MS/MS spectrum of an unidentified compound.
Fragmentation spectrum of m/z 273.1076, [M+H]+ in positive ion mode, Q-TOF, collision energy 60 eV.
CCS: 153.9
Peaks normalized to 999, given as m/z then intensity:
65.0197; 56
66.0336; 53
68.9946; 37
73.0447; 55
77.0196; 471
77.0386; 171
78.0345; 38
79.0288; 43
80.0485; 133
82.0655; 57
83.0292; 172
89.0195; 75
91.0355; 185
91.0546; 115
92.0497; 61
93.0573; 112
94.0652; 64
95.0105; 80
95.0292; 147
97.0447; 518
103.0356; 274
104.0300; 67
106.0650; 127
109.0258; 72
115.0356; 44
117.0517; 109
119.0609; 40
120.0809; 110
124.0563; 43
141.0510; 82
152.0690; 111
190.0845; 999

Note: [M+H]+ assumed; M = 273.1076 - 1.0073 = 272.1003 Da.
Accurate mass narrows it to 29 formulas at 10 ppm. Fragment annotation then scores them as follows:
C7H12F4N6O -2.0 ppm, 82%
C10H11F3N6 +2.2 ppm, 100%
C12H17FN2O2S +3.1 ppm, 68%
C12H12N6O2 -6.8 ppm, 61%
Fragment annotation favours C10H11F3N6, with a +2.2 ppm error and RDBE of 7.
Reading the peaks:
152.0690 C6H9F3N+, loss of C4H3N5
117.0517 C6H7F2+, loss of C4H5FN6
103.0356 C5H5F2+, loss of C5H7FN6
97.0447 C6H6F+, loss of C4H6F2N6
95.0105 C3H2F3+, loss of C7H10N6
91.0355 C4H5F2+, loss of C6H7FN6
83.0292 C5H4F+, loss of C5H8F2N6
80.0485 C5H6N+, loss of C5H6F3N5
77.0196 C3H3F2+, loss of C7H9FN6
Output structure FC(F)(F)C1CCCN(c2ccc3nnnn3n2)C1, formula C10H11F3N6.
Note: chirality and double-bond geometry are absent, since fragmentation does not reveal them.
